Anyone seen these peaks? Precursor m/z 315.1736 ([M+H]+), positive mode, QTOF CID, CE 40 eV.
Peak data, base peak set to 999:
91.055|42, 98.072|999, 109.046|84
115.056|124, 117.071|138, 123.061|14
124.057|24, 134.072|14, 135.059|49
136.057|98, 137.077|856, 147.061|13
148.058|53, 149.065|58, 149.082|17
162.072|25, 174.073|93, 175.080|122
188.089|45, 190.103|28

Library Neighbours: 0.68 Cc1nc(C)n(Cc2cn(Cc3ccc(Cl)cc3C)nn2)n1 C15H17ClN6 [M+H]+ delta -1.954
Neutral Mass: 314.1655
Formula: C16H19FN6
Fragments: 137.077 C9H10F+, 117.071 C9H9+, 115.056 C9H7+, 109.046 C7H6F+, 98.072 C4H8N3+, 91.055 C7H7+
Smiles: Cc1cc(F)ccc1C(C)n1cc(Cn2nc(C)nc2C)nn1
